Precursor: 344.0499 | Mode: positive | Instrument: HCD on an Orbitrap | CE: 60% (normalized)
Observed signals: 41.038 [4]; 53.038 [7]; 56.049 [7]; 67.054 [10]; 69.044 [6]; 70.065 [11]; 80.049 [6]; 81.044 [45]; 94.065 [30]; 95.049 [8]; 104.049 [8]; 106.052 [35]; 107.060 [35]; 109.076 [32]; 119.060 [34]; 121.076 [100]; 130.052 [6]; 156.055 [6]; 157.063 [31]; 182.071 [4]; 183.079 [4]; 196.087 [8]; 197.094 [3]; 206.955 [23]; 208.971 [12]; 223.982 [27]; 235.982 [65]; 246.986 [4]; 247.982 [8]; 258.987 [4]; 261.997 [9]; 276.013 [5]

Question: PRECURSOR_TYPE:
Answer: [M+H]+
Question: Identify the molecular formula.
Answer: C15H14BrN5
Question: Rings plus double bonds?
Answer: 11
Question: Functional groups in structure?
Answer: benzene ring; imidazole; pyrimidine; aryl bromide
Question: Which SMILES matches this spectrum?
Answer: n1cnc2ccc(Br)cc2c1N1CC(Cn2ccnc2)C1
